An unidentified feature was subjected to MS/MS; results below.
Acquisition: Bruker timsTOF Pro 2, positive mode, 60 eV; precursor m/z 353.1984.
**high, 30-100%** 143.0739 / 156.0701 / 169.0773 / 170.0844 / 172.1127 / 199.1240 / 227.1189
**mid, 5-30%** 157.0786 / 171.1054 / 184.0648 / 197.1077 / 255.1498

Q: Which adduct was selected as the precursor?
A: [M+H]+
Q: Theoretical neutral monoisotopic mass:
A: 352.1899
Q: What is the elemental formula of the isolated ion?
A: C20H25N4O2+
Q: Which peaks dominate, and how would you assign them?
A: 227.1189 C14H15N2O+; 199.1240 C13H15N2+; 156.0701 C10H8N2+
Q: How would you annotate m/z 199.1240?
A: C13H15N2+
Q: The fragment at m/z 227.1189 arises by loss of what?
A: C6H10N2O
Q: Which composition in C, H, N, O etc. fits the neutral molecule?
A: C20H24N4O2
Q: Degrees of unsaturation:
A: 11
Q: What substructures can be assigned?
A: aniline nitrogen, benzene ring, pyridine, morpholine
Q: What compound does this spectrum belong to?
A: 4-[2-(5-ethyl-1,3,4-oxadiazol-2-yl)morpholin-4-yl]-6-propylquinoline
Q: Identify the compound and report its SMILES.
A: CCCc1ccc2nccc(N3CCOC(c4nnc(CC)o4)C3)c2c1
